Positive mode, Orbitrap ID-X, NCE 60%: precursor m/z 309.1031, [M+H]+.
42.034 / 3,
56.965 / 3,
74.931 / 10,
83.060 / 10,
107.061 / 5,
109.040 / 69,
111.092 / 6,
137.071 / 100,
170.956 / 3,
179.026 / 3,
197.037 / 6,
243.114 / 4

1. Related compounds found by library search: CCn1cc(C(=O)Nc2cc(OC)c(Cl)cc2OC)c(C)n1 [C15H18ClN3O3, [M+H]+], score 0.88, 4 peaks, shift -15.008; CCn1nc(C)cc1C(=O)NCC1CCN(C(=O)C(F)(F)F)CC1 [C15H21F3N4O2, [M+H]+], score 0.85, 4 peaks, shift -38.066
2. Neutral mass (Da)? 308.0943
3. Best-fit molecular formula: C13H16N4O3S
4. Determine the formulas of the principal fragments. 137.071 C7H9N2O+, 111.092 C6H11N2+, 109.040 C5H5N2O+, 107.061 C6H7N2+, 83.060 C4H7N2+
5. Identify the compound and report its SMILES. CCn1ncc(C(=O)Nc2ccc(S(N)(=O)=O)cc2)c1C
